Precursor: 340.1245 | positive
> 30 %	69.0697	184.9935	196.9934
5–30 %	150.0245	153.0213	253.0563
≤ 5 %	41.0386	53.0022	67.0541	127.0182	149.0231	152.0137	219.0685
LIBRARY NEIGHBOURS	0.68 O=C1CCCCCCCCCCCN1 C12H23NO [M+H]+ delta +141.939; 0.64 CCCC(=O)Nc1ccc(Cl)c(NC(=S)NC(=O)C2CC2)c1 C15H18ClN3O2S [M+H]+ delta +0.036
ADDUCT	[M+H]+
CANDIDATE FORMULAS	C16H22ClN3OS (0.0 ppm), C15H24Cl2FNO2 (+1.2 ppm), C13H20ClF6N (-4.8 ppm); 30 CHNOPSFCl formulas within 5 ppm
FORMULA	C16H22ClN3OS
FRAGMENTS	253.0563 C12H14ClN2S+; 196.9934 C8H6ClN2S+; 184.9935 C7H6ClN2S+; 153.0213 C7H6ClN2+; 69.0697 C5H9+
SMILES	CC(C)C(=O)NC(=S)Nc1cccc(Cl)c1N1CCCCC1
INSTRUMENT	Orbitrap ID-X
COLLISION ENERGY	NCE 60%
